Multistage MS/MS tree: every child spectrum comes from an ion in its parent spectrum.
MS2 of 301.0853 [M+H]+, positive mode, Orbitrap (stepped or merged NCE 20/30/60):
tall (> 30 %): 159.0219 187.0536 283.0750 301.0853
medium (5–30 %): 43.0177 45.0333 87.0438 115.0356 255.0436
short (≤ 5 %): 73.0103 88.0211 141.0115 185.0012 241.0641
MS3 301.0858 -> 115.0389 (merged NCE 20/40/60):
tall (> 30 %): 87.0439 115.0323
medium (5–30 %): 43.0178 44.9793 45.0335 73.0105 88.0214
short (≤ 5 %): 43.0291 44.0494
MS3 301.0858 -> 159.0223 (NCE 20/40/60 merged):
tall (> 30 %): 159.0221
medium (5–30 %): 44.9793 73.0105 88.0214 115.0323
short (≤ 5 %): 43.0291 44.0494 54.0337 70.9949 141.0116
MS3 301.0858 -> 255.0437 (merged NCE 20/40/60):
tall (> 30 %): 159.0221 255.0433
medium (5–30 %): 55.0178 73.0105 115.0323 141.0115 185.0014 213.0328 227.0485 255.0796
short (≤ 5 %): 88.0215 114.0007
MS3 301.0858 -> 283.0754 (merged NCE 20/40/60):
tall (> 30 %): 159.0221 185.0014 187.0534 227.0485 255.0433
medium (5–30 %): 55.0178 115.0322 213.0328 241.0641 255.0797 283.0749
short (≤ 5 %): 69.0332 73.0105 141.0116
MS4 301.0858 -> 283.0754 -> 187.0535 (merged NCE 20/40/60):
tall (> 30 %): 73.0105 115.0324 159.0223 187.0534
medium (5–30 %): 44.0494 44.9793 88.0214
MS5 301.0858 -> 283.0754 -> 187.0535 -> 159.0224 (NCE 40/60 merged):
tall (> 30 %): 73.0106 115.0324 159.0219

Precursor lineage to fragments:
C12H17N2O5S+ -(C7H10N2O2S)-> C5H7O3+
C12H17N2O5S+ -(C7H10O3)-> C5H7N2O2S+
C12H17N2O5S+ -(C2H6O)-> C10H11N2O4S+
C12H17N2O5S+ -(H2O)-> C12H15N2O4S+ -(C5H4O2)-> C7H11N2O2S+ -(C2H4)-> C5H7N2O2S+
- Give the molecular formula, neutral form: C12H16N2O5S
- Annotated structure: CCOC(=O)c1sc(NC(=O)CCCC(=O)O)nc1C
